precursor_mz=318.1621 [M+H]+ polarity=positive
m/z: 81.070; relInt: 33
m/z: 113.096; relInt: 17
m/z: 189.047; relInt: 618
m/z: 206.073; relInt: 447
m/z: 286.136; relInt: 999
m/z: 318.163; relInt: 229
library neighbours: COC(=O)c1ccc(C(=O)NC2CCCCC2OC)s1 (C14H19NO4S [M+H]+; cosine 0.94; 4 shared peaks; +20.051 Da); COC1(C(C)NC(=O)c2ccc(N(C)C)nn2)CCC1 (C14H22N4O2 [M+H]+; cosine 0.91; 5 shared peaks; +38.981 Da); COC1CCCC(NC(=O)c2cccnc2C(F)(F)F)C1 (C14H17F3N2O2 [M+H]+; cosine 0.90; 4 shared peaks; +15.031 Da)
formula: C17H20FN3O2
smiles: COC1CCCCC1NC(=O)c1ccn(-c2cccc(F)c2)n1
name: 1-(3-fluorophenyl)-N-[(1R,2R)-2-methoxycyclohexyl]-1H-pyrazole-3-carboxamide
instrument: Bruker timsTOF Pro 2
collision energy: 20 eV
ccs: 176.4
